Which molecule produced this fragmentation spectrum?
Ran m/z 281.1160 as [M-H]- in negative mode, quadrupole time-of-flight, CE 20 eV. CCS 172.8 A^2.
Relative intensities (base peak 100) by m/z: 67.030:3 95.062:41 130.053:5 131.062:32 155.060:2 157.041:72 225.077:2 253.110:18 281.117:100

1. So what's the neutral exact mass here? 282.1229
2. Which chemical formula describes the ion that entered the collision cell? C14H13N6O-
3. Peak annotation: 95.062 C5H7N2-; 67.030 C3H3N2-
4. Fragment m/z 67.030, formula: C3H3N2-
5. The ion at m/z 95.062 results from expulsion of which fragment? C9H6N4O
6. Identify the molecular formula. C14H14N6O
7. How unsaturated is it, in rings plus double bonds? 11
8. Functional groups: amide; benzene ring; pyrazole
9. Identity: 1-ethyl-N-[4-(1H-1,2,3-triazol-1-yl)phenyl]-1H-pyrazole-4-carboxamide
10. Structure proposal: CCn1cc(C(=O)Nc2ccc(-n3ccnn3)cc2)cn1
